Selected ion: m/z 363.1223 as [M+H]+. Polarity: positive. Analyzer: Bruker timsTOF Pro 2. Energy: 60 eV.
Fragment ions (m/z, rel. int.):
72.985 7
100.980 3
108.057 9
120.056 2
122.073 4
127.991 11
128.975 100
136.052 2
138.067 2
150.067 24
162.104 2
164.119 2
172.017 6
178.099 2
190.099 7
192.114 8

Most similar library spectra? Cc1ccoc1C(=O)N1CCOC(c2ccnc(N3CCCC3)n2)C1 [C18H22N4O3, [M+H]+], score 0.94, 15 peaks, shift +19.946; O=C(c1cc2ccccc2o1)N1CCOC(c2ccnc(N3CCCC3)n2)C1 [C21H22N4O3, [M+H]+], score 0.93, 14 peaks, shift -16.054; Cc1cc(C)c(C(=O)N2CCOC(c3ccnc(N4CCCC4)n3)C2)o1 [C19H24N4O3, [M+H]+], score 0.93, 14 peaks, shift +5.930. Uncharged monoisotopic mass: 362.1146. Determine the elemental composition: C17H19ClN4O3. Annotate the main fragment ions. 192.114 C10H14N3O+, 172.017 C7H7ClNO2+, 128.975 C5H2ClO2+, 127.991 C5H3ClNO+, 72.985 C3H2Cl+. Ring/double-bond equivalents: 10. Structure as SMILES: O=C(c1ccc(Cl)o1)N1CCOC(c2ccnc(N3CCCC3)n2)C1.
